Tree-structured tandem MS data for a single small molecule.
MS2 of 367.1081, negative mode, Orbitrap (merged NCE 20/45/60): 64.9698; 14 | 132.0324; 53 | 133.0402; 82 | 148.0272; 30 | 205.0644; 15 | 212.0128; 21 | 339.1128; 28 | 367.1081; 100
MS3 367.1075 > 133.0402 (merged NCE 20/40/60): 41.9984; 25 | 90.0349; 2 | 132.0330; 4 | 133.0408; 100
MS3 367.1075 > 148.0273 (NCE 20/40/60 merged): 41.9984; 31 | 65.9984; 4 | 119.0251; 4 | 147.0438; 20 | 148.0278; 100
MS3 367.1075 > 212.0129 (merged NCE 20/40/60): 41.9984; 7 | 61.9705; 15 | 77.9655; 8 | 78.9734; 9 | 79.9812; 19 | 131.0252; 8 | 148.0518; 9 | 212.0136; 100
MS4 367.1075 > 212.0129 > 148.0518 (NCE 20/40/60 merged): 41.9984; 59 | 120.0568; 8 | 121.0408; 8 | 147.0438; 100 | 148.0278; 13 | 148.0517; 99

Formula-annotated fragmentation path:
C15H19N4O5S- -(C8H14N2O4S)-> C7H5N2O-
C15H19N4O5S- -(C8H13NO2)-> C7H6N3O3S-
So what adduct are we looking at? [M-H]-
What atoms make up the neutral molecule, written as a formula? C15H20N4O5S
Candidate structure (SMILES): CC(NS(=O)(=O)c1ccc2[nH]c(=O)c(=O)[nH]c2c1)C(=O)NC(C)(C)C
Proposed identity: N-tert-butyl-2-(2,3-dioxo-1,2,3,4-tetrahydroquinoxaline-6-sulfonamido)propanamide
